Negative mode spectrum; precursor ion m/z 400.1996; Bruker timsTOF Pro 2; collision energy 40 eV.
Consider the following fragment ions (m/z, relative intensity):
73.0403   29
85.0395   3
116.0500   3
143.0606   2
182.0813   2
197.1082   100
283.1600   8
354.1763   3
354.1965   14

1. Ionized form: [M+HCOO]-
2. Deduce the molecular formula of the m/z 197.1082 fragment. C13H13N2-
3. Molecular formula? C19H25N5O2
4. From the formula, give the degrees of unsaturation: 10
5. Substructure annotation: amide; tertiary amine; benzene ring; piperidine; pyrazole
6. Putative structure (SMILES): CCNC(=O)c1cn(-c2ccccc2)nc1C1CCCN(CC(N)=O)C1
